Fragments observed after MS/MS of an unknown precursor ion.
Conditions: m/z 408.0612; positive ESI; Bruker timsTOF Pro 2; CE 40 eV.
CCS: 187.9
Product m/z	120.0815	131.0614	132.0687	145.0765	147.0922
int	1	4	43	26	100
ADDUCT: [M+H]+
NEUTRAL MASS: 407.0529
FORMULA: C18H18ClN3O2S2
RDBE: 11
SMILES: Cc1ccnc(C(NS(=O)(=O)c2c(C)sc3ccc(Cl)cc23)C2CC2)n1
